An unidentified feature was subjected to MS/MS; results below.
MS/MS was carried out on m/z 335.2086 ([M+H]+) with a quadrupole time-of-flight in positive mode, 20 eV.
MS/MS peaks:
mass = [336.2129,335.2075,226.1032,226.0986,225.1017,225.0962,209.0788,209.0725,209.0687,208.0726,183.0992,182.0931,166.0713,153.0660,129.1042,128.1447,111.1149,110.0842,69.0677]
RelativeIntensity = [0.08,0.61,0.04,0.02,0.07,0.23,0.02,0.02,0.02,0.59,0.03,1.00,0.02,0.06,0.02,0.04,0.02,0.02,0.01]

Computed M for [M+H]+: 335.2086 - 1.0073 = 334.2013
Considering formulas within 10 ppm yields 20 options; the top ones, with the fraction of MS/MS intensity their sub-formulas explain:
C10H26N10OS +0.4 ppm, 81%
C14H27FN4O4 -0.9 ppm, 75%
C17H26N4O3 +2.5 ppm, 89%
C15H28F2N4S +3.1 ppm, 84%
C12H27ClN8O +5.1 ppm, 87%
Tied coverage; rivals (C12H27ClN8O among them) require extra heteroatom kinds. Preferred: C17H26N4O3, +2.5 ppm, RDBE 7.
Fragment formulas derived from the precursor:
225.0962 C9H13N4O3+, loss of C8H14
208.0726 C9H10N3O3+, loss of C8H17N
182.0931 C8H12N3O2+, loss of C9H15NO
153.0660 C7H9N2O2+, loss of C10H18N2O
128.1447 C8H18N+, loss of C9H9N3O3
Structure: O=C(NC1CCCCCCC1)N1CCC(c2cc(=O)[nH]c(=O)[nH]2)C1 (C17H26N4O3).
Stereochemical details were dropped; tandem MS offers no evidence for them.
